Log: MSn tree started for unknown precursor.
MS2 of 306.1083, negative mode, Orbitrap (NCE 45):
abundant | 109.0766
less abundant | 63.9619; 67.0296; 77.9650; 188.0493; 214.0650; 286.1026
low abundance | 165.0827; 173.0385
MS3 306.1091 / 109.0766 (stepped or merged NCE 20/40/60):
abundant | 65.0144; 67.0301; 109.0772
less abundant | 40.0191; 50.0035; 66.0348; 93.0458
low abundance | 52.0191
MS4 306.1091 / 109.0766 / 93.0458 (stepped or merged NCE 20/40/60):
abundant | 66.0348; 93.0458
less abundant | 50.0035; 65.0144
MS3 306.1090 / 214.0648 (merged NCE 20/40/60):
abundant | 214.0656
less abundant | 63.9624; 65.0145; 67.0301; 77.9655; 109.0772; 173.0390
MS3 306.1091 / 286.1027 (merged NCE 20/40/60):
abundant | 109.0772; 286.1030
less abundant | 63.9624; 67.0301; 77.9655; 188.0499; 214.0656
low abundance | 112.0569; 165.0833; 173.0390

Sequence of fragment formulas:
C12H18F2N3O2S-, minus C6H9F2NO2S gives C6H9N2-, minus CH4 gives C5H5N2-
C12H18F2N3O2S-, minus C4H6F2 gives C8H12N3O2S-
C12H18F2N3O2S-, minus FH gives C12H17FN3O2S-
1. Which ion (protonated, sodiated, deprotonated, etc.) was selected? [M-H]-
2. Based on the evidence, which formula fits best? C12H19F2N3O2S
3. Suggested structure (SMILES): CC(C)n1cc(S(=O)(=O)NC2CCC(F)(F)CC2)cn1
